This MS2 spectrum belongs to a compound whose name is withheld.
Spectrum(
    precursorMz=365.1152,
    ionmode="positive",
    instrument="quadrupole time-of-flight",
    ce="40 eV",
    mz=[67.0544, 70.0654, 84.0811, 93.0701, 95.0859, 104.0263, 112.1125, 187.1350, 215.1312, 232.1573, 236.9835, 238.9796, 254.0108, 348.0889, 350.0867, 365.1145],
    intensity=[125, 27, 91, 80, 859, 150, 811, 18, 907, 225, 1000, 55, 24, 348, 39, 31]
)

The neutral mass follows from [M+H]+ as 365.1152 - 1.0073 = 364.1079 Da.
Formula: C15H19F3N2O3S, +3.0 ppm, RDBE 6 (one of 123 candidates at 10 ppm).
Formulas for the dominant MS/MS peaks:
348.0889 C15H17F3NO3S+, loss of ammonia (H3N)
236.9835 C8H4F3O3S+, loss of C7H16N2
232.1573 C14H20N2O+, loss of CF3O2S
112.1125 C7H14N+, loss of C8H6F3NO3S
95.0859 C7H11+, loss of C8H9F3N2O3S
ID: CC(N)C1CCCCN1C(=O)c1ccc(S(=O)(=O)C(F)(F)F)cc1  FORMULA: C15H19F3N2O3S
